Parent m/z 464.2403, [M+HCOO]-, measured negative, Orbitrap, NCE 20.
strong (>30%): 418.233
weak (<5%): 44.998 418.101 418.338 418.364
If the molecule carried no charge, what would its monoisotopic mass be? 419.2420
Formula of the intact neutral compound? C22H33N3O5
Which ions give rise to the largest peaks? 418.233 C22H32N3O5-
Output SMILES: CCOC(=O)c1c(C)[nH]c(C(=O)N2CCC(CC(=O)NCC3CCCO3)CC2)c1C
